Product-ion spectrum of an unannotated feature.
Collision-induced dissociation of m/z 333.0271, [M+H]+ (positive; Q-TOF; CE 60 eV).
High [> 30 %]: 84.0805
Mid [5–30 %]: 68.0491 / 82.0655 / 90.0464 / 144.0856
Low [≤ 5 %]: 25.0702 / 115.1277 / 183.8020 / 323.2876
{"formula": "C12H17BrN2O2S", "smiles": "Cc1cccc(S(=O)(=O)NC(CN)C2CC2)c1Br"}
